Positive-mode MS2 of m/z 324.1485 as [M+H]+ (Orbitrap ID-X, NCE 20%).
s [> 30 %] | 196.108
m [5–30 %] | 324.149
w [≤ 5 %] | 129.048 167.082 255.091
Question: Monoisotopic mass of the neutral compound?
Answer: 323.1416
Question: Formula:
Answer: C14H21N5O2S
Question: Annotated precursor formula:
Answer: C14H22N5O2S+
Question: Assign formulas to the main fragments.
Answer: 196.108 C9H14N3O2+, 129.048 C5H9N2S+
Question: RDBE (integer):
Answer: 7
Question: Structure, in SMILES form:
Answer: CCN1C(=O)C2CN(Cc3nc(C(C)C)ns3)CCN2C1=O
